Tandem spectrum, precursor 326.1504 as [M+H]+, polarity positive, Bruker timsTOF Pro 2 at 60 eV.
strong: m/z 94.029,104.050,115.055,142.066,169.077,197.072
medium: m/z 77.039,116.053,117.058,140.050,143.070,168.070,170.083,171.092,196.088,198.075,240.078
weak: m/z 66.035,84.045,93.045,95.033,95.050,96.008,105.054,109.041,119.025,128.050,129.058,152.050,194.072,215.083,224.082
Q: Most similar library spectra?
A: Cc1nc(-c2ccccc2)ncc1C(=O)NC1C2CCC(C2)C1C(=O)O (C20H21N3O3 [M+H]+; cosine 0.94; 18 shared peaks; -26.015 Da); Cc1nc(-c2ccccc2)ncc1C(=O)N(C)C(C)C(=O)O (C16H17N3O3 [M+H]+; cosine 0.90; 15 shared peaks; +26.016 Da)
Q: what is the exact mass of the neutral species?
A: 325.1426
Q: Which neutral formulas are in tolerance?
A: C11H25ClN5O2P (-1.0 ppm), C9H21FN7O3P (+1.1 ppm), C18H19N3O3 (+1.5 ppm), C15H20FN3O4 (-2.0 ppm), C17H24ClNO3 (-4.1 ppm); 38 CHNOPSFCl formulas within 10 ppm
Q: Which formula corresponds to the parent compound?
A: C18H19N3O3
Q: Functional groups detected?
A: carboxylic acid, amide, benzene ring, pyrimidine
Q: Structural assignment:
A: Cc1nc(-c2ccccc2)ncc1C(=O)NC1CCCC1C(=O)O
